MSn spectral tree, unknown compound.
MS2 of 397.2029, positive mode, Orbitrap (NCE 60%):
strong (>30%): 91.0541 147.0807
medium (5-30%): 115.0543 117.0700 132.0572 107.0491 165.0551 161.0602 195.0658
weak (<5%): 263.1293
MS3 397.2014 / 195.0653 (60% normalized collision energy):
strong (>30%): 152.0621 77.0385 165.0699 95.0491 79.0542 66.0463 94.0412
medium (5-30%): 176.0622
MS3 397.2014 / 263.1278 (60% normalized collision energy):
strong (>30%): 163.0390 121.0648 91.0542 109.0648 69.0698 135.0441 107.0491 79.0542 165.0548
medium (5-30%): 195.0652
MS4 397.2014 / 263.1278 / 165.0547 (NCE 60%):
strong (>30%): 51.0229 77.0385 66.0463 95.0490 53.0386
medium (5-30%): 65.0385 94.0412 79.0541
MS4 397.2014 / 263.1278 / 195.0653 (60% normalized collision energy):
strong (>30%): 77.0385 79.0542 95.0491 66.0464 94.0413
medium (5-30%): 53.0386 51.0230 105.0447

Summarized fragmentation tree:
C24H29O5+, minus C14H18O gives C10H11O4+
C24H29O5+, minus C9H10O gives C15H19O4+, minus C6H10O gives C9H9O3+
C24H29O5+, minus C9H10O gives C15H19O4+, minus C5H8 gives C10H11O4+
ADDUCT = [M+H]+
FORMULA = C24H28O5
SMILES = COc1ccc(C=CC(=O)c2c(OC)cc(OC)c(CC=C(C)C)c2OC)cc1
